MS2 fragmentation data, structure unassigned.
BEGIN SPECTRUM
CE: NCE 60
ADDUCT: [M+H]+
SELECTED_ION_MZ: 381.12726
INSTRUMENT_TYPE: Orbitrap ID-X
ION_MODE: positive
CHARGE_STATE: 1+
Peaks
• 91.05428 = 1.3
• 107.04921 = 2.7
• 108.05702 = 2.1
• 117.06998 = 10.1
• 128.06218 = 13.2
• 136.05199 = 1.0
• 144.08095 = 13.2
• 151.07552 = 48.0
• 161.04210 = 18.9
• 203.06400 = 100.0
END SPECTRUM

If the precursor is [M+H]+, then M = 381.12726 - 1.0073 = 380.1200 Da.
73 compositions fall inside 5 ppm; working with C21H20N2O3S (+1.4 ppm; RDBE 13).
Fragment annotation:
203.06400 C11H11N2S+, loss of C10H10O3
151.07552 C9H11O2+, loss of C12H10N2OS
117.06998 C9H9+, loss of C12H12N2O3S
Compound: COc1ccc(CC(=O)Nc2nc3c(s2)CCc2ccccc2-3)cc1OC; Formula: C21H20N2O3S
